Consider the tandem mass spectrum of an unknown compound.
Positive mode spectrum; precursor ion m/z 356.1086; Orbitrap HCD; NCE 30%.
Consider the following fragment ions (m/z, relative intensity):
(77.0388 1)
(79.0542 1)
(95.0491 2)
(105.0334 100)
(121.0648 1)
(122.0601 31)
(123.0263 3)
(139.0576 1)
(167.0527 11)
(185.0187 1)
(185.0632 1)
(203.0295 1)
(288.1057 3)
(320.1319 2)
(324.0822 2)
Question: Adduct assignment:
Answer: [M+H]+
Question: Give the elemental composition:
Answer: C17H22ClNO3S
Question: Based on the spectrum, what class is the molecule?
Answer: Benzenoids > Benzene and substituted derivatives > Benzoic acids and derivatives
Question: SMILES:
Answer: COC(=O)CCCCC1SCC(NC(=O)c2ccccc2)C1Cl
Question: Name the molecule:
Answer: methyl 5-(4-benzamido-3-chlorothiolan-2-yl)pentanoate
